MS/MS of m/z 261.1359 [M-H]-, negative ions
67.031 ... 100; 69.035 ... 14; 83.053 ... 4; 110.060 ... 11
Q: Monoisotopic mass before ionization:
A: 262.1430
Q: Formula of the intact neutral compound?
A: C13H18N4O2
Q: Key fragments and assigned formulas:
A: 110.060 C6H8NO-; 69.035 C4H5O-; 67.031 C3H3N2-
Q: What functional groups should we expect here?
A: amide, pyrazole
Q: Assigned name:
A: 2-(3,5-dimethyl-1,2-oxazol-4-yl)-N-[1-(1H-pyrazol-1-yl)propan-2-yl]acetamide
Q: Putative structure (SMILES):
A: Cc1noc(C)c1CC(=O)NC(C)Cn1cccn1
Q: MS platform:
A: Bruker timsTOF Pro 2
Q: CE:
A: 40 eV
Q: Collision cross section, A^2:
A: 160.9
